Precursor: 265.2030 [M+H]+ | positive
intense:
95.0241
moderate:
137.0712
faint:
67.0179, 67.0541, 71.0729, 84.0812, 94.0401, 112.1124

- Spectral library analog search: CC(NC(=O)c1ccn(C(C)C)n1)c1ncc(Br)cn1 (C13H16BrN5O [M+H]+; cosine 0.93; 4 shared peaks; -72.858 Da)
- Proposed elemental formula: C14H24N4O
- Identify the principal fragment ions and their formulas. 137.0712 C7H9N2O+, 95.0241 C4H3N2O+
- SMILES: CC(C)n1ccc(C(=O)NC2CCCC2N(C)C)n1
- Name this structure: N-[(1R,2R)-2-(dimethylamino)cyclopentyl]-1-(propan-2-yl)-1H-pyrazole-3-carboxamide
- Which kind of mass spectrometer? Bruker timsTOF Pro 2
- CE: 60 eV
- CCS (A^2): 167.2
